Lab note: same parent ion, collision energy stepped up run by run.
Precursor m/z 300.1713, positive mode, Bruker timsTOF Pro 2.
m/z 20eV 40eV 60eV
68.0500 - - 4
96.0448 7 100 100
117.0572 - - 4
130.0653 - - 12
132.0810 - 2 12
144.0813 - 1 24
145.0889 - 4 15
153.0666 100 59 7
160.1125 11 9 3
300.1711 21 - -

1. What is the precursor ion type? [M+H]+
2. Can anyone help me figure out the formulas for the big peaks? 160.1125 C11H14N+, 153.0666 C7H9N2O2+, 145.0889 C10H11N+, 144.0813 C10H10N+, 132.0810 C9H10N+, 130.0653 C9H8N+
3. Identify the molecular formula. C17H21N3O2
4. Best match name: 5-[(2,2-dimethyl-2,3-dihydro-1H-indol-1-yl)methyl]-1,3-dimethyl-1,2,3,4-tetrahydropyrimidine-2,4-dione
5. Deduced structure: Cn1cc(CN2c3ccccc3CC2(C)C)c(=O)n(C)c1=O
